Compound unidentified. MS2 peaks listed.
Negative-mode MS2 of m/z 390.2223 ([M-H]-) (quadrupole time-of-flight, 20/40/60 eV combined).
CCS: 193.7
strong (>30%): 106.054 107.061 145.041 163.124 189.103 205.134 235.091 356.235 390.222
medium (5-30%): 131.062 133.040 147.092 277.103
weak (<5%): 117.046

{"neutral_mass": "391.2293", "precursor_ion": "C21H32N3O2S-", "fragments": "235.091 C12H15N2OS-, 205.134 C12H17N2O-, 189.103 C11H13N2O-, 163.124 C10H15N2-, 145.041 C8H5N2O-, 131.062 C8H7N2-, 107.061 C6H7N2-, 106.054 C6H6N2-", "formula": "C21H33N3O2S", "rdbe": "7", "groups": "amide; aniline nitrogen; thioether; benzene ring", "name": "2-[({[2-(tert-butylamino)phenyl]carbamoyl}methyl)sulfanyl]-N-cyclohexyl-N-methylacetamide", "smiles": "CN(C(=O)CSCC(=O)Nc1ccccc1NC(C)(C)C)C1CCCCC1"}
